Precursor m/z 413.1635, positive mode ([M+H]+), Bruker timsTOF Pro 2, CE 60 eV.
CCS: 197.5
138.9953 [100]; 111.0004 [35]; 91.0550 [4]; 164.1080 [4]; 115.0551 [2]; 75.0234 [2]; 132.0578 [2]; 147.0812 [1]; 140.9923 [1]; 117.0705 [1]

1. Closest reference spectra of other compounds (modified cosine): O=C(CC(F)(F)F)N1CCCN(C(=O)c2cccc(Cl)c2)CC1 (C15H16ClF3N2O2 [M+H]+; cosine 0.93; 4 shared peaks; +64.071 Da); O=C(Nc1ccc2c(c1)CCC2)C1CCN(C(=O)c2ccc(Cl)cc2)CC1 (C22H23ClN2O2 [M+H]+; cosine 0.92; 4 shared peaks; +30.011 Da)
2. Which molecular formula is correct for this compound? C23H25ClN2O3
3. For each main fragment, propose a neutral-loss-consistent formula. 164.1080 C10H14NO+; 138.9953 C7H4ClO+; 111.0004 C6H4Cl+; 91.0550 C7H7+
4. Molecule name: 1-(4-chlorobenzoyl)-N-[1-(3-methoxyphenyl)cyclopropyl]piperidine-3-carboxamide
5. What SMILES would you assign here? COc1cccc(C2(NC(=O)C3CCCN(C(=O)c4ccc(Cl)cc4)C3)CC2)c1
